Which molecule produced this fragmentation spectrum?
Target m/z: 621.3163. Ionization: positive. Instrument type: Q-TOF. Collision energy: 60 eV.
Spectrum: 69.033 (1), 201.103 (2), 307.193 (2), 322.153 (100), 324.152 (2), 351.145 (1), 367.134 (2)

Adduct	[2M+Na]+
Neutral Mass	299.1634
Precursor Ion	C34H42N6NaO4+
Fragments	322.153 C17H21N3NaO2+
Formula	C17H21N3O2
Rdbe	9
Smiles	COC1CC(C(=O)N2CCCC2)N(c2ccc(C#N)cc2)C1
Name	4-[(2S,4S)-4-methoxy-2-(pyrrolidine-1-carbonyl)pyrrolidin-1-yl]benzonitrile
